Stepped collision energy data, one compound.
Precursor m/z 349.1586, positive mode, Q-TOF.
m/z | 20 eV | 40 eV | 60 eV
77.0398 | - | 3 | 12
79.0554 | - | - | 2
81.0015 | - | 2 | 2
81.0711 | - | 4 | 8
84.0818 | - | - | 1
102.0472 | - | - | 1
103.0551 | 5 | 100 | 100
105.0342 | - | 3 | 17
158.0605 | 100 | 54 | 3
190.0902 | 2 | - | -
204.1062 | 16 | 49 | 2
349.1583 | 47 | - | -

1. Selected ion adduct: [M+H]+
2. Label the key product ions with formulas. 204.1062 C9H18NO2S+; 158.0605 C10H8NO+; 77.0398 C6H5+
3. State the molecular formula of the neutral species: C18H24N2O3S
4. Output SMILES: CN(Cc1ncc(-c2ccccc2)o1)C1CCCCC1S(C)(=O)=O
